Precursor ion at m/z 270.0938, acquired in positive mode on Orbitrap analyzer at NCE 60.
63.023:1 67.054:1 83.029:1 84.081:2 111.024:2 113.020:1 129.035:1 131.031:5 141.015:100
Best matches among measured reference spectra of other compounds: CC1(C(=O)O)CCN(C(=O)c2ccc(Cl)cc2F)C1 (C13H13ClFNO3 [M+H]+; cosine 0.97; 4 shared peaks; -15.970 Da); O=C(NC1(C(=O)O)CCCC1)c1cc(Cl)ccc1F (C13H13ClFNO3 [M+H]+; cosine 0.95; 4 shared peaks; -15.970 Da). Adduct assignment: [M+H]+. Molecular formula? C13H13F2NO3. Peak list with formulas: 141.015 C7H3F2O+. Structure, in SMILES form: O=C(NC1(C(=O)O)CCCC1)c1cc(F)ccc1F.
